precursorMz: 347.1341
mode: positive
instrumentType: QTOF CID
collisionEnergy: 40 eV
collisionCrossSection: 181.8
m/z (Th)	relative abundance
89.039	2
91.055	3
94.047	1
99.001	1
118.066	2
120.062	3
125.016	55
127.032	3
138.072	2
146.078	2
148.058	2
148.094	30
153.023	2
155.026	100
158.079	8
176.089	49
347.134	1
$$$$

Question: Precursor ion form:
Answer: [M+H]+
Question: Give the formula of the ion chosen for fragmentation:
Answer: C16H22ClF2N2O2+
Question: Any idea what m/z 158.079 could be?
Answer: C8H10F2N+
Question: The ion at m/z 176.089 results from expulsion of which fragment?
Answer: C8H10ClNO
Question: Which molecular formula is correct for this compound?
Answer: C16H21ClF2N2O2
Question: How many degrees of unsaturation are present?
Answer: 6
Question: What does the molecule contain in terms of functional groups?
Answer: amide; methoxy; tertiary amine; benzene ring; piperidine; aryl chloride
Question: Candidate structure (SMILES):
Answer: COc1cc(Cl)ccc1CNC(=O)C1CCN(CC(F)F)CC1
